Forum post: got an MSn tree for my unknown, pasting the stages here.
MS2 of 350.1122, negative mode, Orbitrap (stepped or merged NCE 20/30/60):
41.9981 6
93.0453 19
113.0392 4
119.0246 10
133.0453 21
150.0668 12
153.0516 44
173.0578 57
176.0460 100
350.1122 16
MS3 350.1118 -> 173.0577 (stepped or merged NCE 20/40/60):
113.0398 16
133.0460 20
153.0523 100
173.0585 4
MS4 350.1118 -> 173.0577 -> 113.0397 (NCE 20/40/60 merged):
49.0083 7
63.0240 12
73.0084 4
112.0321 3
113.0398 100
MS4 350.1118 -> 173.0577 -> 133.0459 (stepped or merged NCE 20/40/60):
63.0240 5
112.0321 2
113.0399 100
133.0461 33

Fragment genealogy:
C17H15F3N3O2- -(C8H7N3O2)-> C9H8F3- -(F3H3)-> C9H5-
C17H15F3N3O2- -(C8H7N3O2)-> C9H8F3- -(F2H2)-> C9H6F-
Give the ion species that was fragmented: [M-H]-
Write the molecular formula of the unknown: C17H16F3N3O2
Structure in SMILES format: CNC(=O)c1ccc(NC(=O)C(C)c2ccc(C(F)(F)F)cc2)nc1
